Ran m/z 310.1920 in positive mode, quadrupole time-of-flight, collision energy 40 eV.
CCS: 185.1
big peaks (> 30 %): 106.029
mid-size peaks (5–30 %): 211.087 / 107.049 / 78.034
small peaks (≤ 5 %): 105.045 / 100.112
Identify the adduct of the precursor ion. [M+H]+
Provide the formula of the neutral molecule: C19H23N3O
What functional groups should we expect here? amide, tertiary amine, benzene ring, pyridine, piperidine
Deduced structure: C1CCN(Cc2ccc(NC(=O)c3cccnc3)cc2)C(C)C1
